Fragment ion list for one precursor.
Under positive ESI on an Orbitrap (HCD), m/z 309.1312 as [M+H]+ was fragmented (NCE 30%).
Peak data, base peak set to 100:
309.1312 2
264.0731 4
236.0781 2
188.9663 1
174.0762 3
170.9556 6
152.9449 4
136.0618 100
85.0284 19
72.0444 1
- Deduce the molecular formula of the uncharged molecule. C12H16N6O4
- What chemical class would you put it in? Nucleosides, nucleotides, and analogues > Purine nucleosides
- Functional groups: amide; alcohol; imidazole; pyrimidine
- Candidate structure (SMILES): CCNC(=O)C1OC(n2cnc3c(N)ncnc32)C(O)C1O
- Compound: N-ETHYL-5'-CARBOXAMIDO ADENOSINE
